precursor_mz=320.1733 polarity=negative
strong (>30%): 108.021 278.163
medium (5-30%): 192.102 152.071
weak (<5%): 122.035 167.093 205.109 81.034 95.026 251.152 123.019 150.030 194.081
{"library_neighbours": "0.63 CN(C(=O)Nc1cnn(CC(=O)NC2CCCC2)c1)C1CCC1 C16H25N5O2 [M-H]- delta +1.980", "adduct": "[M-H]-", "candidate_formulas": "C15H23N5O3 (+1.5 ppm), C10H24ClN9O (+4.2 ppm), C14H27NO7 (+5.7 ppm), C10H21F2N9O (-9.8 ppm); 17 CHNOPSFCl formulas within 10 ppm", "formula": "C15H23N5O3", "smiles": "CC(=O)N1CCCCC1C(=O)Nc1cnn(CC(=O)N(C)C)c1", "instrument": "Bruker timsTOF Pro 2", "collision_energy": "40 eV", "ccs": "182.9"}
